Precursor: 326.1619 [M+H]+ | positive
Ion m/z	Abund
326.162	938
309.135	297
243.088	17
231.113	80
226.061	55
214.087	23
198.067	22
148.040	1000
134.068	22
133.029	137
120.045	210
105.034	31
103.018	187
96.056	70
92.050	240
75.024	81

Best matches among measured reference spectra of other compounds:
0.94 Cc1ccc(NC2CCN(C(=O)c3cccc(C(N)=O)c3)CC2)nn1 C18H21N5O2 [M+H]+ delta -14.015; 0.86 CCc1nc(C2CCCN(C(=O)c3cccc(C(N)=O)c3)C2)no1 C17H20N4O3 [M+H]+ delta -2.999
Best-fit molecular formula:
C17H19N5O2
So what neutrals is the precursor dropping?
H3N (ammonia) to 309.135
Functional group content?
amide; benzene ring; piperidine
Give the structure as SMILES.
NC(=O)c1cccc(C(=O)N2CCC(Nc3cccnn3)CC2)c1
Instrument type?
Bruker timsTOF Pro 2
Energy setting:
20/40/60 eV combined
Collision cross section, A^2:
173.5
